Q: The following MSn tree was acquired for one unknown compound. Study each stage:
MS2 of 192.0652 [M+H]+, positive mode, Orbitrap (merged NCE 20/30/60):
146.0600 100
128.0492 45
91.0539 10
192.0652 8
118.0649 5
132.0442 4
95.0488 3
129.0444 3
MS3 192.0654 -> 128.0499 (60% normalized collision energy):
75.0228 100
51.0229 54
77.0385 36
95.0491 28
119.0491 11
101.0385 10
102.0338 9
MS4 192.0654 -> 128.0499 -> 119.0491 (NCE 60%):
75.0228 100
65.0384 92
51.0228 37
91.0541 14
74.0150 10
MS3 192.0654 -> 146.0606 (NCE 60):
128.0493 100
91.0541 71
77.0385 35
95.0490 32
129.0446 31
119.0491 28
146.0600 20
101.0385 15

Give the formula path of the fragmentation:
C10H10NO3+ -(CH4O3)-> C9H6N+
C10H10NO3+ -(CH2O2)-> C9H8NO+
Formula	C10H9NO3
Smiles	O=C1CC(C(=O)O)c2ccccc2N1
